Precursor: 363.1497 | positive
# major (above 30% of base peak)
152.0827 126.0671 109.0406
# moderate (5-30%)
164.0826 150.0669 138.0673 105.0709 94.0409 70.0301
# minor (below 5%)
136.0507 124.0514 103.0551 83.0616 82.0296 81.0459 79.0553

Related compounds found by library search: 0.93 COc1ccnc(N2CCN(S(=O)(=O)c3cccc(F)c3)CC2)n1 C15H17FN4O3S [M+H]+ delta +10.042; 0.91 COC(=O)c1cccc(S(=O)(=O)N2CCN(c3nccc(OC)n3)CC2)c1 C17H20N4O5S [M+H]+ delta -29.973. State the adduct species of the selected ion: [M+H]+. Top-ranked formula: C17H22N4O3S. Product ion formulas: 164.0826 C8H10N3O+, 152.0827 C7H10N3O+, 150.0669 C7H8N3O+, 138.0673 C6H8N3O+, 126.0671 C5H8N3O+, 109.0406 C5H5N2O+, 105.0709 C8H9+, 94.0409 C4H4N3+. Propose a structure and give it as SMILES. COc1ccnc(N2CCN(S(=O)(=O)c3cc(C)ccc3C)CC2)n1. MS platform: Bruker timsTOF Pro 2. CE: 60 eV. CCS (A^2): 181.7.
